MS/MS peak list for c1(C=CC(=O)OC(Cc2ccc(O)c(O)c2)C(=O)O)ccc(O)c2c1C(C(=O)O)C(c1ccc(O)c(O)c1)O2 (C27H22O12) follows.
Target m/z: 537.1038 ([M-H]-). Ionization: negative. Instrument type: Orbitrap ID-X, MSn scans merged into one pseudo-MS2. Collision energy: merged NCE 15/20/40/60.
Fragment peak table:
+++, 30-100%: [109.029 [C6H5O2-]; 295.060 [C17H11O5-]; 493.112 [C26H21O10-]]
++, 5-30%: [72.993 [C2HO3-]; 108.022 [C6H4O2-]; 135.045 [C8H7O2-]; 159.045 [C10H7O2-]; 185.024 [C11H5O3-]; 186.032 [C11H6O3-]; 313.070 [C17H13O6-]]
+, 0-5%: [123.045 [C7H7O2-]; 179.035 [C9H7O4-]]
